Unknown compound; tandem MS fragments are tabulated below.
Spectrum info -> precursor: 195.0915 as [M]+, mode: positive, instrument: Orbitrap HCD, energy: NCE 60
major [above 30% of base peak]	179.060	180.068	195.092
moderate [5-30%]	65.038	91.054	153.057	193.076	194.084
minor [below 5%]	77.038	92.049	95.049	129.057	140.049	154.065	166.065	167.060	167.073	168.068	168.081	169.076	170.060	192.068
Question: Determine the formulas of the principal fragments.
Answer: 194.084 C13H10N2+, 180.068 C12H8N2+, 179.060 C12H7N2+
Question: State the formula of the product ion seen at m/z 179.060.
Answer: C12H7N2+
Question: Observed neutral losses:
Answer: CH3 (a methyl radical) to 180.068
Question: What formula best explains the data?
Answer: C13H11N2+
Question: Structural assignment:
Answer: C[n+]1c2ccccc2nc2ccccc21
Question: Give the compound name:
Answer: 5-methylphenazin-5-ium
